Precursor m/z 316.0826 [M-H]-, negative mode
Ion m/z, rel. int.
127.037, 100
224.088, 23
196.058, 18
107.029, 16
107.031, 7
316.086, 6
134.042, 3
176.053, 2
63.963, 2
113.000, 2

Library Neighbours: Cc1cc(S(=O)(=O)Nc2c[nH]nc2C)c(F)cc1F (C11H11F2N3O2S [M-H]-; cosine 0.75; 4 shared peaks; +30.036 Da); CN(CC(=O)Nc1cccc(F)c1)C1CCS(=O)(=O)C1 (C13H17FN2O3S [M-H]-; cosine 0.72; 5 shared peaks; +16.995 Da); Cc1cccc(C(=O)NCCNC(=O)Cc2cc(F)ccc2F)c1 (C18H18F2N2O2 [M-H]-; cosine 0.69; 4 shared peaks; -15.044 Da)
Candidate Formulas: C14H17F2NO3S (+0.5 ppm), C10H16N5O5P (+3.1 ppm), C11H15F4NO5 (+3.9 ppm), C10H16F4N3O2P (-5.5 ppm), C14H12FN5O3 (-8.0 ppm); 53 CHNOPSFCl formulas within 10 ppm
Formula: C14H17F2NO3S
Fragments: 224.088 C12H12F2NO-; 196.058 C10H8F2NO-; 127.037 C7H5F2-; 107.029 C7H4F-
Smiles: CC1(C)CN(C(=O)Cc2cc(F)ccc2F)CCS1(=O)=O
Instrument: Bruker timsTOF Pro 2
Collision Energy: stepped 20/40/60 eV
Ccs: 169.1
